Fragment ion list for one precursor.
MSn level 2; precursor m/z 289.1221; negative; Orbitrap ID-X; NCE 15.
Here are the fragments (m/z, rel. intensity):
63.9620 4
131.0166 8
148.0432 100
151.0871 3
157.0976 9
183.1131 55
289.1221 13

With [M-H]- as the ion type, we get M = 289.1221 + 1.0073 = 290.1294.
Candidate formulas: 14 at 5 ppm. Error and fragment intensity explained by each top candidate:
C13H15FN6O +0.8 ppm, 2%
C12H22N2O4S -2.2 ppm, 100%
C10H16F2N6O2 -3.1 ppm, 98%
C18H17F3 +3.9 ppm, 0%
C11H20FN4O2P -4.9 ppm, 37%
m/z 63.9620 -> O2S- (from C12H22N2O4S); no match within C10H16F2N6O2.
The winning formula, C12H22N2O4S, shows a -2.2 ppm deviation and RDBE 3.
Assign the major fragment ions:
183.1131 C9H15N2O2-, loss of C3H6O2S
157.0976 C7H13N2O2-, loss of C5H8O2S
148.0432 C5H10NO2S-, loss of C7H11NO2
131.0166 C5H7O2S-, loss of C7H14N2O2
63.9620 O2S-, loss of C12H21N2O2
Candidate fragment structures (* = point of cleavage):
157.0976 *N(*)C(=O)NCC1(OC)CCC1
148.0432 *N1CCS(=O)(=O)CC1C
131.0166 *CCS(=O)(=O)CC(*)C
What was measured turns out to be COC1(CNC(=O)N2CCS(=O)(=O)CC2C)CCC1, i.e. C12H22N2O4S.
